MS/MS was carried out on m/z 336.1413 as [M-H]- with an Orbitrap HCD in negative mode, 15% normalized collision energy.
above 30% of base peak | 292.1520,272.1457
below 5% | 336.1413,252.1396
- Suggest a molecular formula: C18H21F2NO3
- Proposed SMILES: O=C(C1CCC(F)(F)CC1)N1CCC(C(=O)O)(c2ccccc2)C1
